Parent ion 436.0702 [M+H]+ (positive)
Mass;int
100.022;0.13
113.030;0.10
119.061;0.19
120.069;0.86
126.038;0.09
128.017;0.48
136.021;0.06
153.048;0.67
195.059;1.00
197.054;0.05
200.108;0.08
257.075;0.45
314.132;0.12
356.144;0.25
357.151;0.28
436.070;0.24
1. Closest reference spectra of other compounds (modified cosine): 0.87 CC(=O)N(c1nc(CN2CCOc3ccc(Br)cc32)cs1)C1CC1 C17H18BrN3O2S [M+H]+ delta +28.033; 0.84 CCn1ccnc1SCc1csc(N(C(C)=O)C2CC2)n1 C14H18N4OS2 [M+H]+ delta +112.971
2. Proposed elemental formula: C19H22BrN3O2S
3. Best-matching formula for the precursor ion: C19H23BrN3O2S+
4. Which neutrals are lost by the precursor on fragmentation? Br (a bromine radical) to 357.151, BrH (hydrogen bromide) to 356.144
5. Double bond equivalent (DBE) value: 10
6. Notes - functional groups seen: amide; aniline nitrogen; benzene ring; thiazole; aryl bromide
7. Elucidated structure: CC(=O)N(c1nc(CN2CC(C)Oc3cc(C)c(Br)cc32)cs1)C1CC1
8. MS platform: Bruker timsTOF Pro 2
9. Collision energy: stepped 20/40/60 eV
10. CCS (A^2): 188.8
